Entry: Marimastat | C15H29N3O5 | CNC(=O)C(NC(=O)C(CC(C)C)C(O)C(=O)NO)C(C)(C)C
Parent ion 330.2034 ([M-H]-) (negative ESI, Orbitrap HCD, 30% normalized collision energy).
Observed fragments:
      mass  Rel. Int.      label
================================
   41.9982          6       CNO-
   60.0086          4    CH2NO2-
   88.0036        100   C2H2NO3-
  127.0758          2   C7H11O2-
  142.0869          8  C7H12NO2-
  143.1186          2  C7H15N2O-
  169.0978         14 C8H13N2O2-
  241.1913          5 C13H25N2O2-
  279.1703          7 C15H23N2O3-
  312.1909          3 C15H26N3O4-
  330.2017          4 C15H28N3O5-
